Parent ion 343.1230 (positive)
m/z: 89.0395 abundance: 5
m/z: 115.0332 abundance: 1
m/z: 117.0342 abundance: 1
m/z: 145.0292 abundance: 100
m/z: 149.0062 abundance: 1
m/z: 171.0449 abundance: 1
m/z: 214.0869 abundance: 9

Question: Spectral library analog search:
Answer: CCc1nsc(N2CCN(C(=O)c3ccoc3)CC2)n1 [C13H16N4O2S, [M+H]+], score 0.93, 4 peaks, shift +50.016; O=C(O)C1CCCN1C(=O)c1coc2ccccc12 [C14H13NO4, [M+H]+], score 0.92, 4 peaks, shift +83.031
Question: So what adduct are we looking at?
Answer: [M+H]+
Question: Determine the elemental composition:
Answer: C17H18N4O2S
Question: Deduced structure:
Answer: CCc1nsc(N2CCN(C(=O)c3coc4ccccc34)CC2)n1
Question: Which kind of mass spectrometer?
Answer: Bruker timsTOF Pro 2
Question: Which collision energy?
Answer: 40 eV
Question: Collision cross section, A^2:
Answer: 182.2
